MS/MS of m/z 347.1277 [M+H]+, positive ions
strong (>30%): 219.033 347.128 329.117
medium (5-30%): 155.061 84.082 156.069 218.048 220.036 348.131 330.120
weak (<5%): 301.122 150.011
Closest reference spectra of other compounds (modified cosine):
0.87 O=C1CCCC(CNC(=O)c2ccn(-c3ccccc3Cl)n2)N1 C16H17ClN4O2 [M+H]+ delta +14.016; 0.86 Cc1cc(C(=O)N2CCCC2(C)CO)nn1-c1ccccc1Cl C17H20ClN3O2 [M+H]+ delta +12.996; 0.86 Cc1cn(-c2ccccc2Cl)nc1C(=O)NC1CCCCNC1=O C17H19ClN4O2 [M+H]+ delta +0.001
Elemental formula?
C17H19ClN4O2
Which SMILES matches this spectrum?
Cc1cc(C(=O)NC2CCCCNC2=O)nn1-c1ccccc1Cl
Which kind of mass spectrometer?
Bruker timsTOF Pro 2
Which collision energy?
20/40/60 eV combined
Collision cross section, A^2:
255.0
